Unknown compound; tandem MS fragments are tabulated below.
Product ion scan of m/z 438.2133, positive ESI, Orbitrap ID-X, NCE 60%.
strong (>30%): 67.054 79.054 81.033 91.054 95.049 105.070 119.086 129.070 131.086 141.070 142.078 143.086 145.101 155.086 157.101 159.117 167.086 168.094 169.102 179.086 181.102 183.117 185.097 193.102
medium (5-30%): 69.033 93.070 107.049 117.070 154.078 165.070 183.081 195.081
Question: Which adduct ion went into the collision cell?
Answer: [M+NH4]+
Question: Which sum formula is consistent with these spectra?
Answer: C22H28O8
Question: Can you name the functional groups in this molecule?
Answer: ester; lactone; alcohol; furan; epoxide
Question: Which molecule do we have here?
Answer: Teumarin
Question: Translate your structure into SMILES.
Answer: CC(=O)OCC12C(O)CC(C)C3(CC(c4ccoc4)OC3=O)C1CC(O)CC21CO1
Question: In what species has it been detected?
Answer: Teucrium massiliense, Teucrium marum
